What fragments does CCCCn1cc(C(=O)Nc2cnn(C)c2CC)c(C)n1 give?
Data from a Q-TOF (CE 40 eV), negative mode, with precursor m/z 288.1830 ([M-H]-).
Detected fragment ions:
large [above 30% of base peak] at m/z 137.109 [C8H13N2-].
medium [5-30%] at m/z 81.046 [C4H5N2-]; 135.044 [C6H5N3O-]; 244.122 [C12H14N5O-]; 272.152 [C14H18N5O-]; 273.159 [C14H19N5O-].
small [below 5%] at m/z 80.037 [C4H4N2-]; 94.053 [C5H6N2-]; 133.066; 150.067 [C7H8N3O-]; 216.091 [C10H10N5O-]; 258.137 [C13H16N5O-]; 288.182 [C15H22N5O-].
